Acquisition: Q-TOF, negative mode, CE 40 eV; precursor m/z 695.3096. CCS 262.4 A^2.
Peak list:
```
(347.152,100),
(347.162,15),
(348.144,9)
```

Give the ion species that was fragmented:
[2M-H]-
Top-ranked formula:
C20H20N4O2
rdbe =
13
